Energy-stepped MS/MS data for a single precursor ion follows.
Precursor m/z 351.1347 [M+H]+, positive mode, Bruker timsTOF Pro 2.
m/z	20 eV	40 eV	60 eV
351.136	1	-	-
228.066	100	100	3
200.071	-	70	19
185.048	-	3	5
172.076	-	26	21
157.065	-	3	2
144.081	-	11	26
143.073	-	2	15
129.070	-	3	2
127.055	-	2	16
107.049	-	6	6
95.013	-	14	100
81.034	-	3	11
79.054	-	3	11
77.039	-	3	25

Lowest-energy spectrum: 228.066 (C13H10NO3+) on top. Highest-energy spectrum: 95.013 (C5H3O2+) on top.
fragments	228.066 C13H10NO3+; 200.071 C12H10NO2+; 172.076 C11H10NO+; 144.081 C10H10N+; 143.073 C10H9N+; 95.013 C5H3O2+; 79.054 C6H7+; 77.039 C6H5+
formula	C20H18N2O4
smiles	Cc1ccc(NC(=O)c2ccc(C)c(NC(=O)c3ccco3)c2)c(O)c1
